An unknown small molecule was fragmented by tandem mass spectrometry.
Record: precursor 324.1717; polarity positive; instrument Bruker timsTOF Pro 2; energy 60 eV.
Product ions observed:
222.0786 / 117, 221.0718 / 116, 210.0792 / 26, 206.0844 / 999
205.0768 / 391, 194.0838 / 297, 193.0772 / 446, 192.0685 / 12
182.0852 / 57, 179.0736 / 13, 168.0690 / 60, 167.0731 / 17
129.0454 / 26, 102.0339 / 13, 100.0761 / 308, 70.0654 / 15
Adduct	[M+H]+
Neutral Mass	323.1634
Formula	C19H21N3O2
Rdbe	11
Groups	methoxy, tertiary amine, benzene ring, morpholine, imidazole
Smiles	COc1ccc(-n2c(CN3CCOCC3)nc3ccccc32)cc1
